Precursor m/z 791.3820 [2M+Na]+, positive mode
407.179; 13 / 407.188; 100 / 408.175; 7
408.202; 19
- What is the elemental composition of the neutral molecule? C21H25FN4O2
- Formula, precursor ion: C42H50F2N8NaO4+
- Instrument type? Bruker timsTOF Pro 2
- Which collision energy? 20 eV
